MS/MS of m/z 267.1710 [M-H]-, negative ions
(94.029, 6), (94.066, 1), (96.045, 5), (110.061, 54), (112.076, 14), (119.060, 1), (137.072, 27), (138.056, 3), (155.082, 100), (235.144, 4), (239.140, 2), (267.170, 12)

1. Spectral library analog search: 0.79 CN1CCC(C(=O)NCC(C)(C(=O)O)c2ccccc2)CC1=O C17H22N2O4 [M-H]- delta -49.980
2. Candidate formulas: C12H26F2N2S (-0.7 ppm), C14H24N2O3 (-1.6 ppm), C9H25ClN6O (+1.6 ppm); 10 CHNOPSFCl formulas within 10 ppm
3. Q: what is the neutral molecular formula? C14H24N2O3
4. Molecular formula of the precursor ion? C14H23N2O3-
5. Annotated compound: (2S,4S)-N-[2-(1-methoxycyclobutyl)ethyl]-4-methyl-6-oxopiperidine-2-carboxamide
6. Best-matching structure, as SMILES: COC1(CCNC(=O)C2CC(C)CC(=O)N2)CCC1
7. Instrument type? Bruker timsTOF Pro 2
8. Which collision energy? 40 eV
9. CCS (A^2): 170.7
